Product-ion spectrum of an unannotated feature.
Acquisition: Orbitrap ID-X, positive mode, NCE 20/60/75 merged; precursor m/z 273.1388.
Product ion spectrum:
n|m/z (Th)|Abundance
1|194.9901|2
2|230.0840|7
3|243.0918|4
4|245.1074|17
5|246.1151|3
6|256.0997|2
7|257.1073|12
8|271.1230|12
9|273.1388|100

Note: [M+H]+ assumed; M = 273.1388 - 1.0073 = 272.1315 Da.
Mass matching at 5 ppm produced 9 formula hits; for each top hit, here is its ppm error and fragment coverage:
C19H16N2 +0.6 ppm, 96%
C11H17F5N2 +1.2 ppm, 96%
C9H14F2N8 +2.1 ppm, 96%
Tie-break: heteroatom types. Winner C19H16N2 (+0.6 ppm, RDBE 13); runner-up C11H17F5N2 needs more element kinds.
Interpreting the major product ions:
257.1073 C18H13N2+, loss of CH4
246.1151 C17H14N2+, loss of C2H3
245.1074 C17H13N2+, loss of ethylene (C2H4)
243.0918 C17H11N2+, loss of C2H6
230.0840 C16H10N2+, loss of C3H7
The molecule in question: Sempervirene (C19H16N2), SMILES c1ccc2c3ccn4cc5c(cc4c-3nc2c1)CCCC5.
Which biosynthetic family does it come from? Alkaloids / Tryptophan alkaloids / Carboline alkaloids
